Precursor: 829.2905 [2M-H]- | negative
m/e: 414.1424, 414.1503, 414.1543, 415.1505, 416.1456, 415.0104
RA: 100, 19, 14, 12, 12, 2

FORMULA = C22H20F3N3O2
INSTRUMENT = Bruker timsTOF Pro 2
COLLISION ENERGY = 20 eV
CCS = 266.8
